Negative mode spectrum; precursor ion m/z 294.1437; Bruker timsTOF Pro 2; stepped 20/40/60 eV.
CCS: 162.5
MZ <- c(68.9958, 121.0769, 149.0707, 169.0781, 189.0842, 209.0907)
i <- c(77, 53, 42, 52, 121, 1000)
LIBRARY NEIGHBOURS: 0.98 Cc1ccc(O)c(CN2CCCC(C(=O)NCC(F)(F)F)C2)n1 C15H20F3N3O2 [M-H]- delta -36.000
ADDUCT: [M-H]-
NEUTRAL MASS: 295.1508
CANDIDATE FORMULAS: C12H20F3N3O2 (+0.7 ppm), C17H23ClFN (+2.3 ppm), C15H19F2N3O (+4.6 ppm), C12H23F2N3OS (-6.8 ppm), C14H21N3O4 (-7.6 ppm); 19 CHNOPSFCl formulas within 10 ppm
FORMULA: C12H20F3N3O2
FRAGMENTS: 209.0907 C8H12F3N2O-; 189.0842 C8H11F2N2O-; 68.9958 CF3-
SMILES: CC(C)NC(=O)N1CCCC(C(=O)NCC(F)(F)F)C1
NAME: N1-(propan-2-yl)-N3-(2,2,2-trifluoroethyl)piperidine-1,3-dicarboxamide
